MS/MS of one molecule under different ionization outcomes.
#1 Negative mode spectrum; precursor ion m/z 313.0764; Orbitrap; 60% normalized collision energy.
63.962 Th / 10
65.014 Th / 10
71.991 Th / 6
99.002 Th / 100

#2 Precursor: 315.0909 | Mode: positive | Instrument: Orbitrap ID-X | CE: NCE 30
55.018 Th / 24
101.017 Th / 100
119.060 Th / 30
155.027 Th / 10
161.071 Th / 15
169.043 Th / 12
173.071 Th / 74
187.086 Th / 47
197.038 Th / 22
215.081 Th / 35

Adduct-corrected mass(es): 314.0837 from 313.0764 as [M-H]-, 314.0836 from 315.0909 as [M+H]+.
{"formula": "C15H14N4O2S", "fragments": "from the [M-H]- precursor, 99.002 C3H3N2S-; 65.014 C3HN2-", "name": "4-(3-phenyl-1,2,4-oxadiazol-5-yl)-N-(1,3-thiazol-2-yl)butanamide", "smiles": "n1ccsc1NC(=O)CCCc1nc(-c2ccccc2)no1"}
